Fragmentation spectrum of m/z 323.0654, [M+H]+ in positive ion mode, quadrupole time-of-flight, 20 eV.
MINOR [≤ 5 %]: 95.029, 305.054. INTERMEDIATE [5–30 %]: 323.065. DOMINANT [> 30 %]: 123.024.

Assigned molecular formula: C18H11FN2OS
Fragment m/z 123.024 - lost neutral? C11H8N2S
Structure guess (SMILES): c1cc(F)ccc1C(=O)Nc1sc(-c2ccccc2)cc1C#N
